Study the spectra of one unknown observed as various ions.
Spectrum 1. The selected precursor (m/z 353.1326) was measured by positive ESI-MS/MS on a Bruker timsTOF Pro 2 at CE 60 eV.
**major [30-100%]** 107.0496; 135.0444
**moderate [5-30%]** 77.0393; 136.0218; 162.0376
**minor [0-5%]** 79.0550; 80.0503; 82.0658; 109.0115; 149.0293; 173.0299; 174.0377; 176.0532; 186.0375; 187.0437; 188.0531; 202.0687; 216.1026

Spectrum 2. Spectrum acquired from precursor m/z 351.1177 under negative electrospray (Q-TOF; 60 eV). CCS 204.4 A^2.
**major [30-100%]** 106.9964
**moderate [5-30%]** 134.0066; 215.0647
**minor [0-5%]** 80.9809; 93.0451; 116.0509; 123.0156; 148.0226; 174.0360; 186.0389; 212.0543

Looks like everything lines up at 352.1253 from 353.1326 as [M+H]+; 352.1250 from 351.1177 as [M-H]- neutral.
1. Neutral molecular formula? C20H20N2O2S
2. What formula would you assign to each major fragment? from the [M-H]- precursor, 215.0647 C12H11N2S-; 148.0226 C8H6NS-; 134.0066 C7H4NS-
3. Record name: 4-{[4-(1,3-benzothiazol-2-yl)piperidin-1-yl]methyl}benzoic acid
4. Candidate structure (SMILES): s1c(C2CCN(Cc3ccc(C(=O)O)cc3)CC2)nc2ccccc12
